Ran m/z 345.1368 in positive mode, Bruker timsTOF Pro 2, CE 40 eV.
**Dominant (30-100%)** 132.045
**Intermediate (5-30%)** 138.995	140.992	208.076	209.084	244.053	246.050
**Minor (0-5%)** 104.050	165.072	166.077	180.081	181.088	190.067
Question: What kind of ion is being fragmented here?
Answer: [M+H]+
Question: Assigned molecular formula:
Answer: C19H21ClN2O2
Question: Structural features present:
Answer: amide, secondary amine, benzene ring, aryl chloride
Question: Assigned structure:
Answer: O=C(Nc1cccc(CNC2CCOCC2)c1)c1ccccc1Cl
